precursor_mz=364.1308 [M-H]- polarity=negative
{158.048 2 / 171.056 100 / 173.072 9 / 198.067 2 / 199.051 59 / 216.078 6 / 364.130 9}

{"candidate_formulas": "C20H19N3O4 (+1.4 ppm), C19H24ClNO4 (-3.6 ppm), C12H23F4N3O3S (-4.2 ppm), C11H25ClFN3O7 (+4.3 ppm); 90 CHNOPSFCl formulas within 10 ppm", "formula": "C20H19N3O4", "smiles": "O=C(CCc1nc2ccccc2c(=O)[nH]1)NCCc1ccc2c(c1)OCO2", "instrument": "Bruker timsTOF Pro 2", "collision_energy": "40 eV", "ccs": "182.9"}
